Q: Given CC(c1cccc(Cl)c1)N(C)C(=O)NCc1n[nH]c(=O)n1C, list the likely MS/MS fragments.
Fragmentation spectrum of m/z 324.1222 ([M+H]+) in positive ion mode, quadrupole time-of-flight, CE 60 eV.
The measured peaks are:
- +++ (30-100%): 77.0397 [C6H5+],103.0552 [C8H7+],112.0514 [C4H6N3O+],139.0317 [C8H8Cl+]
- ++ (5-30%): 100.0514 [C3H6N3O+],155.0573
CCS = 175.7
